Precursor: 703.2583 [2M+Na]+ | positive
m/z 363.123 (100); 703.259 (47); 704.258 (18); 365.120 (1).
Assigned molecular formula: C18H17FN4O2. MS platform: Bruker timsTOF Pro 2. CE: 20 eV. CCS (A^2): 243.0.
